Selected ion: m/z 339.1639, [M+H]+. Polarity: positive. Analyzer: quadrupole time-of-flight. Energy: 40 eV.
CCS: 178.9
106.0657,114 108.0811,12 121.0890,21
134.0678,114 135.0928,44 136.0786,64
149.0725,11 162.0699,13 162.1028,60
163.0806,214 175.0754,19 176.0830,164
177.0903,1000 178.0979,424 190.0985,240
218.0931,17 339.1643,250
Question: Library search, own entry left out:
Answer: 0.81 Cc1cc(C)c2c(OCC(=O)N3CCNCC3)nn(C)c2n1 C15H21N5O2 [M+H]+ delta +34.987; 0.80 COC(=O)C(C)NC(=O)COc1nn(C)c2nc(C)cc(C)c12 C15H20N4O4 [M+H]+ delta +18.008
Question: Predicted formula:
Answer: C16H20F2N4O2
Question: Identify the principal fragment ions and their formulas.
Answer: 178.0979 C9H12N3O+; 162.1028 C9H12N3+
Question: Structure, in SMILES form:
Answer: Cc1cc(C)c2c(OCC(=O)N(CC(F)F)C3CC3)nn(C)c2n1
